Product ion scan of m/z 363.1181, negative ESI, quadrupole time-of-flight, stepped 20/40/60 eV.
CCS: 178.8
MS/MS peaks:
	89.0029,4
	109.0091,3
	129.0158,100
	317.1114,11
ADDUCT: [M+HCOO]-
FORMULA: C14H17F3N2O3
SMILES: O=C(NCCOc1ccc(F)cc1F)N1CC(F)CC1CO
